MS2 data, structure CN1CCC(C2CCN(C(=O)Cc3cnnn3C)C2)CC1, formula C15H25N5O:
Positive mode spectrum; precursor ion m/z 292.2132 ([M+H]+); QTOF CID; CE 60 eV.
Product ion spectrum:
[
• 96.0810:100
• 98.0966:41
• 125.0713:40
• 195.1499:38
• 152.1439:37
• 126.1281:33
• 96.0448:31
• 124.1125:29
]
CCS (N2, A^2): 161.6
